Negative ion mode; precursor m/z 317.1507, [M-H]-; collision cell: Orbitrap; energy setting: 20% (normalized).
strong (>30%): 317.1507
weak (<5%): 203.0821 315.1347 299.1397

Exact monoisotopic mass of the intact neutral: 318.1580. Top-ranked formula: C17H22N2O4. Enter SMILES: O=C(NC1(CO)CCOCC1)c1cccc(N2CCCC2=O)c1.
